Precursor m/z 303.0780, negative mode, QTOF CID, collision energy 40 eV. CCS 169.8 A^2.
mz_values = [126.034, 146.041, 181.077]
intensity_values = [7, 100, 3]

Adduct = [M-H]-
Candidate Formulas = C15H13FN2O4 (-2.2 ppm), C10H22ClFN2OS2 (+2.2 ppm), C15H16ClF3O (+3.6 ppm), C16H9FN6 (-6.6 ppm); 62 CHNOPSFCl formulas within 10 ppm
Formula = C15H13FN2O4
Smiles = O=C(O)C1COCCN1C(=O)c1cc(F)cc2cccnc12
